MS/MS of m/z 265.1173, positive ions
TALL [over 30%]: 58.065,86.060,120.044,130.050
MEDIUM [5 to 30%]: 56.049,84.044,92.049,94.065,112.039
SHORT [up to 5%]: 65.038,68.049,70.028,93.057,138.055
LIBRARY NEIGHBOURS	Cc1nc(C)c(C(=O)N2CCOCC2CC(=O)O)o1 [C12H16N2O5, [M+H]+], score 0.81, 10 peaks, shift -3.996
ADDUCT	[M+H]+
NEUTRAL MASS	264.1110
FORMULA	C13H16N2O4
RDBE	7
SMILES	O=C(O)CC1COCCN1C(=O)Cc1ccncc1
INSTRUMENT	Orbitrap ID-X
COLLISION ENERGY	NCE 60
